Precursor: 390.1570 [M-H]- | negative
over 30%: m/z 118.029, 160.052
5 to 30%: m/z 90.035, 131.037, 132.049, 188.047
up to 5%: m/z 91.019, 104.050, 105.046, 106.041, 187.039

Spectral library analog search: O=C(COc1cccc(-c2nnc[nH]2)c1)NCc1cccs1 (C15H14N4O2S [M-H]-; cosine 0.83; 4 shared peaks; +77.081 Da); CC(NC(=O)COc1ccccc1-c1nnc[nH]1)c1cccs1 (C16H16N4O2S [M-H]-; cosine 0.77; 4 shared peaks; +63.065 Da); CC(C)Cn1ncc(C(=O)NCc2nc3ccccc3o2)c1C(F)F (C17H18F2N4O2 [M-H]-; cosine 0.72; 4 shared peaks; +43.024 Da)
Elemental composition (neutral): C21H21N5O3
Structure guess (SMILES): Cc1[nH]c2ccnn2c(=O)c1CC(=O)N1CCC(Oc2cccc(C#N)c2)CC1
Library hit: 3-{[1-(2-{5-methyl-7-oxo-4H,7H-pyrazolo[1,5-a]pyrimidin-6-yl}acetyl)piperidin-4-yl]oxy}benzonitrile
Instrument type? Bruker timsTOF Pro 2
Energy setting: 60 eV
Collision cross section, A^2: 192.1
